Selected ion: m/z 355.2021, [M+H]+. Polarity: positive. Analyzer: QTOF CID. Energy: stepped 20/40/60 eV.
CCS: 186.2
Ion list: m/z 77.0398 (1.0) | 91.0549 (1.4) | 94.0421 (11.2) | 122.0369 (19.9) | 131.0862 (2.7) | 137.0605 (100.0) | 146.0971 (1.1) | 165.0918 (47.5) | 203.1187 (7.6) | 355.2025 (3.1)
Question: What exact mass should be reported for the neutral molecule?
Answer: 354.1943
Question: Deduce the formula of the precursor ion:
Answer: C21H27N2O3+
Question: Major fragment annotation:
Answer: 203.1187 C12H15N2O+; 165.0918 C10H13O2+; 137.0605 C8H9O2+; 122.0369 C7H6O2+; 94.0421 C6H6O+
Question: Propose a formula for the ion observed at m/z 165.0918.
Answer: C10H13O2+
Question: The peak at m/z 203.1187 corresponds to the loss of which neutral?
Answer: C9H12O2
Question: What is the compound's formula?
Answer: C21H26N2O3
Question: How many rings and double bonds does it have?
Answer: 10
Question: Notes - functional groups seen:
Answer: methoxy, urea, benzene ring
Question: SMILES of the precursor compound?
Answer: c1ccc2c(c1)C(C)C(NC(=O)NCc1ccc(OCC)c(OC)c1)C2
Question: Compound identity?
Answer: rac-1-[(4-ethoxy-3-methoxyphenyl)methyl]-3-[(1R,2S)-1-methyl-2,3-dihydro-1H-inden-2-yl]urea
